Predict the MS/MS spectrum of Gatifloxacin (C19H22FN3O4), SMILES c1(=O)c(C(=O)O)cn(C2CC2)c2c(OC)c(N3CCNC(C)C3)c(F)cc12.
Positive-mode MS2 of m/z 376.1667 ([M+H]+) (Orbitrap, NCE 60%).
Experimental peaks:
over 30%: 192.0456 [C10H7FNO2+] 219.0568 [C11H8FN2O2+] 233.0721 [C12H10FN2O2+] 245.0725 [C13H10FN2O2+] 261.1038 [C14H14FN2O2+]
5 to 30%: 44.0494 [C2H6N+] 70.0648 [C4H8N+] 179.0379 193.0398 204.0457 [C11H7FNO2+] 205.0408 [C10H6FN2O2+] 205.0767 217.0776 [C12H10FN2O+] 220.0645 [C11H9FN2O2+] 230.0611 [C13H9FNO2+] 231.0570 [C12H8FN2O2+] 232.0764 [C13H11FNO2+] 245.1074 247.0890 259.0879 [C14H12FN2O2+]
